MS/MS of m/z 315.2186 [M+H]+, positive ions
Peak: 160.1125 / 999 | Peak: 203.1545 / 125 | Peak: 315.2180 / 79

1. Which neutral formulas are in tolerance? C18H26N4O (+2.1 ppm), C16H31N2O2P (-3.2 ppm), C8H24F2N10O (+3.4 ppm), C8H27FN10S (-3.7 ppm); 13 CHNOPSFCl formulas within 10 ppm
2. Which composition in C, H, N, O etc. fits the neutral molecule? C18H26N4O
3. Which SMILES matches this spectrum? CC(C)c1nnc(CN(C)C2CCCN(c3ccccc3)C2)o1
4. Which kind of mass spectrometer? Bruker timsTOF Pro 2
5. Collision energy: 20 eV
6. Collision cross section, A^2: 175.2
